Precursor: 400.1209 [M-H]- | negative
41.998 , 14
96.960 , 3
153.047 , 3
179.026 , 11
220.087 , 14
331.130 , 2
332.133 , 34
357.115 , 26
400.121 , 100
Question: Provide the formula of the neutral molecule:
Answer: C22H16FN5O2
Question: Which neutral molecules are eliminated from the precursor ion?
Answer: CHNO (isocyanic acid) to 357.115
Question: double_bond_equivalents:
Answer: 17
Question: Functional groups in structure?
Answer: amide, benzene ring, pyridine, pyrazole, aryl fluoride
Question: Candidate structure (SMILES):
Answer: NC(=O)c1cc(NC(=O)c2cn(-c3ccccc3)nc2-c2ccncc2)ccc1F
Question: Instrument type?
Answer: Orbitrap ID-X
Question: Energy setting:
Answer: NCE 20%
